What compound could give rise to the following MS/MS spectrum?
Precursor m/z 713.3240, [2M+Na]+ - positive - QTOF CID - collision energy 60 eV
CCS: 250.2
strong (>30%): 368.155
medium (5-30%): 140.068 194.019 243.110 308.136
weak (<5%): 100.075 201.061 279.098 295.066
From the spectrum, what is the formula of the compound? C16H22F3N3O2. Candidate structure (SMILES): CCN(CC(=O)Nc1ccccc1C(F)(F)F)C(=O)N(C)C(C)C.
